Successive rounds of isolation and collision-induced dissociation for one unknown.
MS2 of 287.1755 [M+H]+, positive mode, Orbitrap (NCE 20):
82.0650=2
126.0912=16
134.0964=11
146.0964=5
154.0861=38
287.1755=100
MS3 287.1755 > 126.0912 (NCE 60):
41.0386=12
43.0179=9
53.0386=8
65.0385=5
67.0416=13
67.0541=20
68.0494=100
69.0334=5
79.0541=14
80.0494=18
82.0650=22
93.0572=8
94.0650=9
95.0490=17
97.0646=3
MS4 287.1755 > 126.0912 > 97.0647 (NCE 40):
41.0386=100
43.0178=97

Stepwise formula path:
C17H23N2O2+ -(C10H11NO)-> C7H12NO+ -(CH3N)-> C6H9O+
Formula: C17H22N2O2
Smiles: O=C(N1CCc2ccccc2C1)C12CNCC1CCOC2
